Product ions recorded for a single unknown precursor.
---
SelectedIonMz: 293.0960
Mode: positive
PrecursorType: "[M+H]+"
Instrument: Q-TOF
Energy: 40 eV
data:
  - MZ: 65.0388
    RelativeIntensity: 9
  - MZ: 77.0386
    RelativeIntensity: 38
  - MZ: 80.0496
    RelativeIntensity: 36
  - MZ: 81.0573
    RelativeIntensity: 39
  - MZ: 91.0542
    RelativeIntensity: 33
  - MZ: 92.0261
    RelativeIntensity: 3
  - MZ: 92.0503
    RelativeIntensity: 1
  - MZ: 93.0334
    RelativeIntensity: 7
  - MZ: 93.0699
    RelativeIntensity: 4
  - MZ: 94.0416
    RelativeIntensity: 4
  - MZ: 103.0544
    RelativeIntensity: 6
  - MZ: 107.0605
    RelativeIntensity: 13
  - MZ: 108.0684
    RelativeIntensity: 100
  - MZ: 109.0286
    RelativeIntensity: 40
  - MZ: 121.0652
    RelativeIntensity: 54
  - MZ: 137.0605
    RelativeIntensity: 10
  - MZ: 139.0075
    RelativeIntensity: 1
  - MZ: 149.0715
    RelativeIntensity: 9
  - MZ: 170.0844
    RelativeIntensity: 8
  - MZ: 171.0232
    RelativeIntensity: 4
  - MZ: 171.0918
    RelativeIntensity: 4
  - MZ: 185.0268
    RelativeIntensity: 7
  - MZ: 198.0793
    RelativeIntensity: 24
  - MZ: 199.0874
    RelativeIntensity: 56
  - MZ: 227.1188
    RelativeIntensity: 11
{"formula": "C14H16N2O3S", "smiles": "CCOc1ccc(S(=O)(=O)Nc2cc(C)ccn2)cc1"}
